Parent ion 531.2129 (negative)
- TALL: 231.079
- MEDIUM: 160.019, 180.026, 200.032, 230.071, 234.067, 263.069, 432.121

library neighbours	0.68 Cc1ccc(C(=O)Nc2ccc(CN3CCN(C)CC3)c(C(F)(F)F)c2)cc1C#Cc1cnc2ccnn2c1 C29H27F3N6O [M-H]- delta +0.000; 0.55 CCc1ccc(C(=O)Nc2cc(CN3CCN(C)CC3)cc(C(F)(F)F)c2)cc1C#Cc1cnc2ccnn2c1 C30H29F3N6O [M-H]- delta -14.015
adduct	[M-H]-
formula	C29H27F3N6O
class	Benzene and substituted derivatives / Anilides
smiles	C(F)(F)(F)c1cc(NC(=O)c2ccc(C)c(C#Cc3cnc4cccnn34)c2)ccc1CN1CCN(C)CC1
name	Ponatinib
instrument	Orbitrap ID-X
collision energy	NCE 60%
